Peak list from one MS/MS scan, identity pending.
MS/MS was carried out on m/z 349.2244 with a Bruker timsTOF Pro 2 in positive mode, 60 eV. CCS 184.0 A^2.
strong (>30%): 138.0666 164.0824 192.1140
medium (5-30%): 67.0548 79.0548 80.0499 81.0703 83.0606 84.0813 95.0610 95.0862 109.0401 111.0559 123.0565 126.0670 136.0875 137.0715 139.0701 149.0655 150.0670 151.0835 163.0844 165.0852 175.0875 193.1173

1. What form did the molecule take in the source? [M+H]+
2. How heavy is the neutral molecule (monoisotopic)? 348.2161
3. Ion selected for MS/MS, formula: C18H29N4O3+
4. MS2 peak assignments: 192.1140 C10H14N3O+; 164.0824 C8H10N3O+; 138.0666 C6H8N3O+; 111.0559 C5H7N2O+; 81.0703 C6H9+
5. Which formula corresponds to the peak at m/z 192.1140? C10H14N3O+
6. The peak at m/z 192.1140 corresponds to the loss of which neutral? C8H15NO2
7. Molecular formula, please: C18H28N4O3
8. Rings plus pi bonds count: 7
9. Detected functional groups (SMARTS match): amide; piperidine
10. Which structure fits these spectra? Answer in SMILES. CC1CCC(CCC(=O)NC2CCCN(c3nccn(C)c3=O)C2)O1
11. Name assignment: N-[1-(4-methyl-3-oxo-3,4-dihydropyrazin-2-yl)piperidin-3-yl]-3-(5-methyloxolan-2-yl)propanamide
